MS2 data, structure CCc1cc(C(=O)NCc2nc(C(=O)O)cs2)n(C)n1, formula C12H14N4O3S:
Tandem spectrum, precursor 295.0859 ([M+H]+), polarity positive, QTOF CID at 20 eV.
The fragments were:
111.0918 <23>; 137.0715 <999>; 141.0121 <95>; 141.9963 <47>; 166.0982 <26>; 277.0765 <103>; 295.0866 <317>
Ion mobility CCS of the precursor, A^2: 165.3
